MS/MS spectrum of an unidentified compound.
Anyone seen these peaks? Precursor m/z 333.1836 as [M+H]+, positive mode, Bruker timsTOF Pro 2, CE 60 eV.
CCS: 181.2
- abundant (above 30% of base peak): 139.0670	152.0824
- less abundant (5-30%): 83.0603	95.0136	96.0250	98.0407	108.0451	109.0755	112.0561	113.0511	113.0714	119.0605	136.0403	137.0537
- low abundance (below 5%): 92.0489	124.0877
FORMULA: C16H21FN6O
SMILES: Cc1nn(C)c(C)c1NC(=O)N1CCN(c2ncccc2F)CC1
